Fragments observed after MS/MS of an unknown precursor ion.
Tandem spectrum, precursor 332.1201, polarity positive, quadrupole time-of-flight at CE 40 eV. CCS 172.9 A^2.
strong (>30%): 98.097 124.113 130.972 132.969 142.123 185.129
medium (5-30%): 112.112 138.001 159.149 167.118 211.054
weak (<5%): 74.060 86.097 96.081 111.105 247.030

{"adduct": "[M+H]+", "fragments": "185.129 C9H17N2O2+; 130.972 C5H4ClS+; 124.113 C8H14N+", "formula": "C14H22ClN3O2S", "smiles": "O=C(NCc1ccc(Cl)s1)NCC(O)CN1CCCCC1"}
